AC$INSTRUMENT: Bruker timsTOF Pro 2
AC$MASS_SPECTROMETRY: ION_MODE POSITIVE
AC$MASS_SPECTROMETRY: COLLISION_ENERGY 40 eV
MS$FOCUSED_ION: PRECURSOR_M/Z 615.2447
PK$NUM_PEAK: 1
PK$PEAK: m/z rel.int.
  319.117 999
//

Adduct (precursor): [2M+Na]+
What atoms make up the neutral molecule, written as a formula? C16H16N4O2
Which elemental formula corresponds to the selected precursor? C32H32N8NaO4+
